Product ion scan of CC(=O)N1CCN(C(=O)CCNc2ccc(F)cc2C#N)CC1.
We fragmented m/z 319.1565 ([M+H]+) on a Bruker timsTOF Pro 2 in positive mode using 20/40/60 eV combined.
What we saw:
m/z|Abund
86.061|132
87.093|710
112.076|243
113.072|183
122.041|187
129.103|899
141.103|189
149.052|999
171.114|316
183.114|734
277.147|530
319.157|621
